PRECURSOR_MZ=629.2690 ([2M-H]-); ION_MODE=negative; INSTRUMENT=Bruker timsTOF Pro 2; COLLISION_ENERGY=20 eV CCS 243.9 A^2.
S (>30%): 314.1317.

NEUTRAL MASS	315.1383
FORMULA	C17H18FN3O2
